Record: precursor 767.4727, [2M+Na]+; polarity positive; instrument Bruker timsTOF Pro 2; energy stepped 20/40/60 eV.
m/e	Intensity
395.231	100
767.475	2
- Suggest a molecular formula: C22H32N2O3
- What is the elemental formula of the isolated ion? C44H64N4NaO6+
- Major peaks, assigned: 395.231 C22H32N2NaO3+
